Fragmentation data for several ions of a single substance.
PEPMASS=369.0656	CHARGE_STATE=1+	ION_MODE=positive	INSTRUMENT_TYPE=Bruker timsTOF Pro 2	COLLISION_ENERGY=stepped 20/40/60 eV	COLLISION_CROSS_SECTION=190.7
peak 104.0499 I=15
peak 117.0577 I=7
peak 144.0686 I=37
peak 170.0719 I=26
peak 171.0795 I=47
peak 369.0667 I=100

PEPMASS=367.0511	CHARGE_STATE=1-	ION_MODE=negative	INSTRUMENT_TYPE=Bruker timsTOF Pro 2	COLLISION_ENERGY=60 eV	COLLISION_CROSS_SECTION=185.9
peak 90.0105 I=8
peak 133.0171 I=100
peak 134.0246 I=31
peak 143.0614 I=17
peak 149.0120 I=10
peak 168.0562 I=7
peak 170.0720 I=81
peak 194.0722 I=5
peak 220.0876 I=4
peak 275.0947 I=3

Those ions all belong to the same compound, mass 368.0583 from 369.0656 as [M+H]+, 368.0584 from 367.0511 as [M-H]-.
Q: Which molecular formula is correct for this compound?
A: C17H12N4O4S
Q: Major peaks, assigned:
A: from the [M-H]- precursor, 170.0720 C10H8N3-, 168.0562 C10H6N3-, 134.0246 C7H4NO2-, 90.0105 C4N3-
Q: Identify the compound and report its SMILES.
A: O=c1[nH]c2ccc(S(=O)(=O)Nc3cnc(-c4ccccc4)nc3)cc2o1
